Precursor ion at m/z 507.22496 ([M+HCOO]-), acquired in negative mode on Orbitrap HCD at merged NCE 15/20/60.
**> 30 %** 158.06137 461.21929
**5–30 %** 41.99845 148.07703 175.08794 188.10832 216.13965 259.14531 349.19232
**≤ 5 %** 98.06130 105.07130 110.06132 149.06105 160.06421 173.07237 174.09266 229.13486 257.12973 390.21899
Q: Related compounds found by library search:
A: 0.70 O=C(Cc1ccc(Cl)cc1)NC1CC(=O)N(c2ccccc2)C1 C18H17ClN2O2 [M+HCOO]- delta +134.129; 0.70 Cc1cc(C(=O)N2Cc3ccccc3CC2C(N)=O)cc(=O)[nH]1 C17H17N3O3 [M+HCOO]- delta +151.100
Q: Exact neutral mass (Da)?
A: 462.2267
Q: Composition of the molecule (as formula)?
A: C26H30N4O4
Q: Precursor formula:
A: C27H31N4O6-
Q: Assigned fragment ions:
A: 461.21929 C26H29N4O4-; 216.13965 C14H18NO-; 175.08794 C10H11N2O-; 158.06137 C10H8NO-; 41.99845 CNO-
Q: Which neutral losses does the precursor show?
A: CH2O2 (formic acid from the adduct) to 461.21929
Q: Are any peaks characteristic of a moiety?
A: 41.99845 = cyanate
Q: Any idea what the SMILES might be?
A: Cc1cc(C)cc(C(=O)N2CCCC(C(=O)NCc3cccc(C4(C)NC(=O)NC4=O)c3)C2)c1
